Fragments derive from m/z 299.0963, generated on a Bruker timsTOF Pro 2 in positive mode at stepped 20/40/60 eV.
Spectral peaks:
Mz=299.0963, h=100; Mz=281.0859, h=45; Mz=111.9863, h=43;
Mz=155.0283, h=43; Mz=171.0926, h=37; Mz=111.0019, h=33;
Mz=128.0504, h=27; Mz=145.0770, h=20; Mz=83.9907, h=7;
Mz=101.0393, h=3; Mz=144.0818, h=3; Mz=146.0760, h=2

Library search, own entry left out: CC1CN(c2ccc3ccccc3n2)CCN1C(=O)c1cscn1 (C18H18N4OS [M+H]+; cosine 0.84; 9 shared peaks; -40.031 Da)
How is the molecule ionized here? [M+H]+
Candidate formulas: C15H14N4OS (+0.6 ppm), C10H18O10 (-3.3 ppm), C8H11FN10S (+5.8 ppm), C9H19ClN4O3S (+8.0 ppm), C10H20FN2O3PS (-8.7 ppm); 44 CHNOPSFCl formulas within 10 ppm
Which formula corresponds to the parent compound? C15H14N4OS
Fragment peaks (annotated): 281.0859 C15H13N4S+, 171.0926 C11H11N2+, 155.0283 C6H7N2OS+, 145.0770 C9H9N2+, 128.0504 C9H6N+, 111.9863 C4H2NOS+, 111.0019 C4H3N2S+, 83.9907 C3H2NS+
IHD? 11
What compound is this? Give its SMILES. c1cccc2ccc(NCCNC(=O)c3cscn3)nc12
